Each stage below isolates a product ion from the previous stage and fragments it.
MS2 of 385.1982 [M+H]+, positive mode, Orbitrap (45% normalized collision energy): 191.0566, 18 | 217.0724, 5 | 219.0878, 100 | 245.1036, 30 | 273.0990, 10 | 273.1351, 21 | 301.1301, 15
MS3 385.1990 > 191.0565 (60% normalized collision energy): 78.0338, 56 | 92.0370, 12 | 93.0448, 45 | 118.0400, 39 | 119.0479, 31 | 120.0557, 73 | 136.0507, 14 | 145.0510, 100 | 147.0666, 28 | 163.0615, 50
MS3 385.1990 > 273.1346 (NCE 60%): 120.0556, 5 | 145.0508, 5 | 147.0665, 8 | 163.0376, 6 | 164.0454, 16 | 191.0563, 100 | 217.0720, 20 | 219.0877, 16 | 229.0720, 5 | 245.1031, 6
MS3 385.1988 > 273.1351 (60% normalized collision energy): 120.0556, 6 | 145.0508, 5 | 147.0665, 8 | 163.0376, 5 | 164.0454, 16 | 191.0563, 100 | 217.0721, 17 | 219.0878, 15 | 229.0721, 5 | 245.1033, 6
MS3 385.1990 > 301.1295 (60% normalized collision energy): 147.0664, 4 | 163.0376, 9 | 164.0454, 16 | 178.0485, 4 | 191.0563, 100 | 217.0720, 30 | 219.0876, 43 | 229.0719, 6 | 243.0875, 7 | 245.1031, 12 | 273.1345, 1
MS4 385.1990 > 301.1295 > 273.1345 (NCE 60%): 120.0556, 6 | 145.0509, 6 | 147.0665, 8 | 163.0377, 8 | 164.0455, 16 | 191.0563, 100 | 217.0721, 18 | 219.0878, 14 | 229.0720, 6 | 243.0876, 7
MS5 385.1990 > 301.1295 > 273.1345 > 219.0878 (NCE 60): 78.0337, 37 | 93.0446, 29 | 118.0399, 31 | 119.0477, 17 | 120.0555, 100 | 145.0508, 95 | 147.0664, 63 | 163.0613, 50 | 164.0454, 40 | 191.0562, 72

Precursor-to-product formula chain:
C19H25N6O3+ -(C11H18N2O)-> C8H7N4O2+
C19H25N6O3+ -(C5H8N2O)-> C14H17N4O2+
C19H25N6O3+ -(C5H8N2O)-> C14H17N4O2+
Proposed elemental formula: C19H24N6O3. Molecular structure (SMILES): CCn1c(N2CCC(c3nc(C(C)C)no3)CC2)nc2cc(C(=O)O)cnc21.
